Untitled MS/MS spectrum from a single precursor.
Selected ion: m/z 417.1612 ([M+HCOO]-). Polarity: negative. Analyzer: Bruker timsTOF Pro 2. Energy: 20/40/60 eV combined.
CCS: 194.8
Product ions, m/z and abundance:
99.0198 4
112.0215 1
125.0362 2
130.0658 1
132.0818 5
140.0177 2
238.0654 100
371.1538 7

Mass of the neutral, [M+HCOO]- basis: 417.1612 - 44.9982 = 372.1630 Da
82 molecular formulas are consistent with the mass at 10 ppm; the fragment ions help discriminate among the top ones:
C12H24N10S2 +0.8 ppm, 100%
C14H19F3N8O -1.1 ppm, 100%
C19H21F5N2 +1.4 ppm, 100%
C17H18F2N8 +2.0 ppm, 100%
C19H24N4O2S +2.7 ppm, 100%
C19H24N4O2S or C12H24N10S2? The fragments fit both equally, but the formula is C19H24N4O2S (+2.7 ppm, RDBE 10).
Sub-formulas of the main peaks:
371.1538 C19H23N4O2S-, loss of formic acid from the adduct (CH2O2)
238.0654 C10H12N3O2S-, loss of C10H13NO2
132.0818 C9H10N-, loss of C11H15N3O4S
99.0198 C3H3N2O2-, loss of C17H22N2O2S
What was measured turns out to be Cc1nc(C)c(C(C)NC(=O)NCC(=O)N2CCCc3ccccc32)s1, i.e. C19H24N4O2S.
